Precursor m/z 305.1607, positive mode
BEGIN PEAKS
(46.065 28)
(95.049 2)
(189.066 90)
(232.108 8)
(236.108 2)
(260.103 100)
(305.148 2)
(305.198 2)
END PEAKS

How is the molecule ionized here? [M+H]+. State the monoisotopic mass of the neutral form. 304.1535. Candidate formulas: C13H22F2N4S (+0.3 ppm), C15H20N4O3 (-0.4 ppm), C9H21N8O2P (+3.0 ppm), C10H20F4N4O2 (+3.9 ppm); 12 CHNOPSFCl formulas within 5 ppm. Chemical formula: C15H20N4O3. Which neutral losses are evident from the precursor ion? C2H7N (dimethylamine or ethylamine) to 260.103. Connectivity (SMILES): c1(C(=O)NC(C)C(=O)N(C)C)ccc(N2CCNC2=O)cc1. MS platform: Orbitrap ID-X. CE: 15% (normalized).
